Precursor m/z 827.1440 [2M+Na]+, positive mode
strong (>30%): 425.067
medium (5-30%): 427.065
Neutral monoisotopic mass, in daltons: 402.0771
Q: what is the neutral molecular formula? C23H15ClN2O3
Which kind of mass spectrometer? Bruker timsTOF Pro 2
Energy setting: 40 eV
Collision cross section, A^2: 264.9
